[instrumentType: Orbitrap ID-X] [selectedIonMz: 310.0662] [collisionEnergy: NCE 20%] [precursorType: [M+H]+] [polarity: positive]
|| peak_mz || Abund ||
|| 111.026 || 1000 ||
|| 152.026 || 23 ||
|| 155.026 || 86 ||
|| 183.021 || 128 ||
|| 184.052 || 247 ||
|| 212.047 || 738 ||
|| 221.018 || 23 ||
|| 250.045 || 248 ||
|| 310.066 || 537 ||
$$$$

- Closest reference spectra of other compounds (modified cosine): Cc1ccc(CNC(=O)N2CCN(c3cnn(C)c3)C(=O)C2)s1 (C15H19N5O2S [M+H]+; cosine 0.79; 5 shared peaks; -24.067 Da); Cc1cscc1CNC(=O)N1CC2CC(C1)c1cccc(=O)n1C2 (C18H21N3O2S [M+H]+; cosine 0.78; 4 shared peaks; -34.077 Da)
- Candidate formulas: C15H16ClNO2S (-0.3 ppm), C8H15F4N3OS2 (-1.1 ppm), C8H7F4N7O2 (-2.6 ppm), C16H8F5N (+4.0 ppm); 34 CHNOPSFCl formulas within 5 ppm
- Candidate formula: C15H16ClNO2S
- Deduce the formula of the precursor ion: C15H17ClNO2S+
- Annotate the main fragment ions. 250.045 C13H13ClNS+, 212.047 C10H11ClNO2+, 111.026 C6H7S+
- Candidate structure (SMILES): COC(=O)C(NCCc1cccs1)c1ccccc1Cl
